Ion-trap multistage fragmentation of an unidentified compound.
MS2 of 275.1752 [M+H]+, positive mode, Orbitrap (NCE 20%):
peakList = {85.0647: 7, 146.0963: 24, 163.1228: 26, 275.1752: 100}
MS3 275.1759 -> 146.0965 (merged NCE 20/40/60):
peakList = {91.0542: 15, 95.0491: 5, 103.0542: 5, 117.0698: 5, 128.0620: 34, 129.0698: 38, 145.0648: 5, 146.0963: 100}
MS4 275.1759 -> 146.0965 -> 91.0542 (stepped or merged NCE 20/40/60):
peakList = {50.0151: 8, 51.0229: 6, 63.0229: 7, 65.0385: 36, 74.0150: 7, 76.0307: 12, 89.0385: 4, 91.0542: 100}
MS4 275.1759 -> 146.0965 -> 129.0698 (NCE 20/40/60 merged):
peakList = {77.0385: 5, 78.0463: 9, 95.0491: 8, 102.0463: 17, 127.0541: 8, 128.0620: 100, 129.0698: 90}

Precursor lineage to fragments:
C16H23N2O2+ -(C6H11NO2)-> C10H12N+ -(C3H5N)-> C7H7+
C16H23N2O2+ -(C6H11NO2)-> C10H12N+ -(H3N)-> C10H9+
FORMULA: C16H22N2O2
SMILES: NC1CN(C(=O)C2CCOCC2)CC1c1ccccc1
